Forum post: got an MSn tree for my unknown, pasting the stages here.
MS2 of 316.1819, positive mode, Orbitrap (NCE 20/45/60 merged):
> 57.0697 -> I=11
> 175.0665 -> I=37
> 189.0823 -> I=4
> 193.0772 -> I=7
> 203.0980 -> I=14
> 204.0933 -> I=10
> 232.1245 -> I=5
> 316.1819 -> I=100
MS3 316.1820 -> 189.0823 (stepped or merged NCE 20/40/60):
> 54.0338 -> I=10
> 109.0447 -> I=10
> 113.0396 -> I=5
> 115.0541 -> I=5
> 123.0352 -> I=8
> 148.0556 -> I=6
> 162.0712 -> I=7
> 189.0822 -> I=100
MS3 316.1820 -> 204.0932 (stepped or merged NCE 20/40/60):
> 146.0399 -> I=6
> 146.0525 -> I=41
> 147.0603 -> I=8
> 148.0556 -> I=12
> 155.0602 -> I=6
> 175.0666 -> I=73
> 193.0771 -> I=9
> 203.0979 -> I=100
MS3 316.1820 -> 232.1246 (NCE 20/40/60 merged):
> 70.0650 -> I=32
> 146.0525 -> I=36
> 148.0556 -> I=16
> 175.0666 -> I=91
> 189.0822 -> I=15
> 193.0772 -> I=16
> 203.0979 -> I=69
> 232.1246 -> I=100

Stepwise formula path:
C18H23FN3O+ -(C7H13NO)-> C11H10FN2+
C18H23FN3O+ -(C7H12O)-> C11H11FN3+
C18H23FN3O+ -(C5H8O)-> C13H15FN3+
Q: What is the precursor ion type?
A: [M+H]+
Q: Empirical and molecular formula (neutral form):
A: C18H22FN3O
Q: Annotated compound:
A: 1-[2-(4-FLUOROPHENYL)-4H,5H,6H,7H,8H-PYRAZOLO[1,5-A][1,4]DIAZEPIN-5-YL]PENTAN-1-ONE
Q: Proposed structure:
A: c1cc(-c2cc3n(n2)CCCN(C(=O)CCCC)C3)ccc1F
